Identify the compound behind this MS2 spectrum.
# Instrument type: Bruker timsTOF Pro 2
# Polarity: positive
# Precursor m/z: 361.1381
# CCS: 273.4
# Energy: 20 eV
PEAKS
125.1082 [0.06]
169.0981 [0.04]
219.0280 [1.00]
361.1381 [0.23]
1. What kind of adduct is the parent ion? [M+H]+
2. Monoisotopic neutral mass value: 360.1308
3. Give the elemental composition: C19H21FN2O2S
4. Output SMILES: Cc1cc(C(=O)N2CCC(CC(N)=O)CC2)sc1-c1ccc(F)cc1
5. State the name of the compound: 2-{1-[5-(4-fluorophenyl)-4-methylthiophene-2-carbonyl]piperidin-4-yl}acetamide
